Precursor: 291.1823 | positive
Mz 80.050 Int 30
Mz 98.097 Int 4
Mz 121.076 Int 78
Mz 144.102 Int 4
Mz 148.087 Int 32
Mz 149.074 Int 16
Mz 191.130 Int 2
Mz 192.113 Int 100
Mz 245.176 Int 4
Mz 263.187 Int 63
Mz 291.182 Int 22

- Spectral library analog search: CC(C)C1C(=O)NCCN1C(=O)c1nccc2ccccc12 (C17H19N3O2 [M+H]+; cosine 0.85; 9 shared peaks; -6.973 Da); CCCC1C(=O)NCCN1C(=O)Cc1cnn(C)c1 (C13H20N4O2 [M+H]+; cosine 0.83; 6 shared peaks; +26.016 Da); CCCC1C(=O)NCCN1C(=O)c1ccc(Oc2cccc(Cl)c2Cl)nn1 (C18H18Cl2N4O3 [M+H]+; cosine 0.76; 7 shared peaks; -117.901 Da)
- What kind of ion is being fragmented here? [M+H]+
- Monoisotopic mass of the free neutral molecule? 290.1743
- Chemical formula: C15H22N4O2
- Precursor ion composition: C15H23N4O2+
- Neutral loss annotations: CO (carbon monoxide) to 263.187
- Output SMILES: Cc1nc(C)c(C(=O)N2CCNC(=O)C2C(C)C)nc1C
- Structure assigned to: 3-(propan-2-yl)-4-(3,5,6-trimethylpyrazine-2-carbonyl)piperazin-2-one
- MS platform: Bruker timsTOF Pro 2
- Collision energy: 20/40/60 eV combined
- Collision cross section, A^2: 166.0
